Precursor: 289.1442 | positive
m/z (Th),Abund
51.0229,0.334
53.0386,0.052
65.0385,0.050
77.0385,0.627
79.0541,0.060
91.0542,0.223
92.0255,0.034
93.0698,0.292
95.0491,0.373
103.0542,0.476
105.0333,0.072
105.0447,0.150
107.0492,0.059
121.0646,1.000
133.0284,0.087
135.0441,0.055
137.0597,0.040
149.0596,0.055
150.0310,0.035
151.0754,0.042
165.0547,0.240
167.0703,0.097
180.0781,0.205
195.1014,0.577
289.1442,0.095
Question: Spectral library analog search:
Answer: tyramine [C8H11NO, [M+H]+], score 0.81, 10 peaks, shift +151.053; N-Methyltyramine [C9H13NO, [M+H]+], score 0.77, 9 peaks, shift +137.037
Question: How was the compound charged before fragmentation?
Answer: [M+H]+
Question: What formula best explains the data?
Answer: C17H20O4
Question: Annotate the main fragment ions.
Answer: 195.1014 C11H15O3+; 121.0646 C8H9O+; 77.0385 C6H5+
Question: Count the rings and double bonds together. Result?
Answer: 8
Question: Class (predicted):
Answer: Stilbenes
Question: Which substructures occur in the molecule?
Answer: phenol; methoxy; benzene ring
Question: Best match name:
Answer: Batatasin V
Question: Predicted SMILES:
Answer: COc1cc(CCc2ccccc2O)cc(OC)c1OC
Question: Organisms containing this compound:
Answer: Empetrum nigrum, Dioscorea preussii, Dioscorea floribunda
Question: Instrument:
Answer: Orbitrap ID-X, MSn scans merged into one pseudo-MS2
Question: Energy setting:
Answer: stepped or merged NCE 20/30/40/60
